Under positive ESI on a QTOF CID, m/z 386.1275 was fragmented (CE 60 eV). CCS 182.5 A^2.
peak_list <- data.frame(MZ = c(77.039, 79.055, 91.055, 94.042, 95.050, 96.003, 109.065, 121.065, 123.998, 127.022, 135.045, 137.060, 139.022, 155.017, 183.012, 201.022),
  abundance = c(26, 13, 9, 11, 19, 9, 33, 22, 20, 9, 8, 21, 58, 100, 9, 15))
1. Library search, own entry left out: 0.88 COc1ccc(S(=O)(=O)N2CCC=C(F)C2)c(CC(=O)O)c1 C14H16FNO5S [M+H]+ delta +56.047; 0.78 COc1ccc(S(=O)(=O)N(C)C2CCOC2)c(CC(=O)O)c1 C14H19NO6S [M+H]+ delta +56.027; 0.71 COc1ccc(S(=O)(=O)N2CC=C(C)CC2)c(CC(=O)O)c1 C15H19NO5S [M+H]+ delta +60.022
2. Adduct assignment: [M+H]+
3. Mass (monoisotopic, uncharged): 385.1195
4. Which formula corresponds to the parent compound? C17H23NO7S
5. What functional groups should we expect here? carboxylic acid; methoxy; sulfonamide; benzene ring; morpholine
6. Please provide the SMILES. COc1ccc(S(=O)(=O)N2CC(C)OC3(CCOC3)C2)c(CC(=O)O)c1
